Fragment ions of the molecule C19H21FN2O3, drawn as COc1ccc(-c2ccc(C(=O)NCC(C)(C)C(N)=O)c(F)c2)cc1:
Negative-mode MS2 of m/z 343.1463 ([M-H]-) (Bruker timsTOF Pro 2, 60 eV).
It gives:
|#|m/z (Th)|I|
|-----|-----|-----|
|1|131.0492|29|
|2|166.0409|30|
|3|181.0639|100|
CCS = 192.7
